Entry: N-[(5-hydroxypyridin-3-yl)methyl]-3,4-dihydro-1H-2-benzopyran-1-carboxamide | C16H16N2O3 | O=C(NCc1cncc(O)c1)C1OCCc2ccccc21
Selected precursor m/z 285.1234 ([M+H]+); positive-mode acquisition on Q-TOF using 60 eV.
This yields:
DOMINANT (30-100%) | 80.050 [C5H6N+]	105.071 [C8H9+]	109.053 [C6H7NO+]
INTERMEDIATE (5-30%) | 77.040 [C6H5+]	79.055 [C6H7+]	91.055 [C7H7+]	95.037 [C5H5NO+]	103.055 [C8H7+]	108.045 [C6H6NO+]	115.055 [C9H7+]	123.056 [C6H7N2O+]	130.066 [C9H8N+]	133.066 [C9H9O+]
MINOR (0-5%) | 92.050 [C6H6N+]	118.066 [C8H8N+]	119.074 [C8H9N+]
